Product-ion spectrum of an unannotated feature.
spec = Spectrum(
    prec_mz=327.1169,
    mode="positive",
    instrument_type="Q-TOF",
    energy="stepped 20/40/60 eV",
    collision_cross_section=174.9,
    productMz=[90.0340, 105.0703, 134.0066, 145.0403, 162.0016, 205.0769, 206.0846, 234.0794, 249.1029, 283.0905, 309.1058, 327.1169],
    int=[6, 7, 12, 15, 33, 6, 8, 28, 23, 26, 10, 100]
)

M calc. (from [M+H]+): 327.1169 - 1.0073 = 326.1096 Da
At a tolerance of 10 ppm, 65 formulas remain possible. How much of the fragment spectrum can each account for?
C12H17F3N2O5 +2.0 ppm, 84%
C18H18N2O2S +2.2 ppm, 100%
C13H19ClN6S +4.8 ppm, 94%
The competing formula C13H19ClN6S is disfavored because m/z 309.1058, explained by C18H18N2O2S as C18H17N2OS+, is not a subformula ion of it.
Since C18H18N2O2S explains more fragment intensity than any rival, it was chosen (+2.2 ppm, RDBE 11).
Fragment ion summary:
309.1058 C18H17N2OS+, loss of water (H2O)
283.0905 C16H15N2OS+, loss of C2H4O
249.1029 C16H13N2O+, loss of C2H6OS
234.0794 C15H10N2O+, loss of C3H9OS
206.0846 C14H10N2+, loss of C4H9O2S
162.0016 C8H4NOS+, loss of C10H15NO
145.0403 C8H5N2O+, loss of C10H14OS
Observed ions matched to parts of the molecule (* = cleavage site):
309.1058 *CCSc1nc2ccccc2c(=O)n1-c1cccc(C)c1C
283.0905 *Sc1nc2ccccc2c(=O)n1-c1cccc(C)c1C
249.1029 *c1nc2ccccc2c(=O)n1-c1cccc(C)c1C
145.0403 *c1nc2ccccc2c(=O)n1*
Pretty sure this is 3-(2,3-dimethylphenyl)-2-[(2-hydroxyethyl)sulfanyl]-3,4-dihydroquinazolin-4-one, C18H18N2O2S, SMILES Cc1cccc(-n2c(SCCO)nc3ccccc3c2=O)c1C.
